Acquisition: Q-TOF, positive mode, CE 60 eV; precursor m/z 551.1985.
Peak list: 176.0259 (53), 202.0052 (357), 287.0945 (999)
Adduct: [2M+Na]+
Neutral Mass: 264.1045
Formula: C12H16N4OS
Fragments: 287.0945 C12H16N4NaOS+, 202.0052 C7H5N3NaOS+, 176.0259 C6H7N3NaS+
Rdbe: 7
Groups: urea; imidazole; thiazole
Smiles: CC1CC(NC(=O)NCc2cn3ccsc3n2)C1
